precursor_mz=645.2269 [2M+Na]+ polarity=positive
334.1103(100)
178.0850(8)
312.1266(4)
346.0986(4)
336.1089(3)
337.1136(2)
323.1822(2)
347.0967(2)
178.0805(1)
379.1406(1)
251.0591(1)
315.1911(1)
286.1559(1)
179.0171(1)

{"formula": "C15H21NO4S", "rdbe": "6", "smiles": "O=C(c1cc(C)sc1C)N(CCC(=O)O)CC1CCCO1", "instrument": "Bruker timsTOF Pro 2", "collision_energy": "stepped 20/40/60 eV", "ccs": "247.7"}
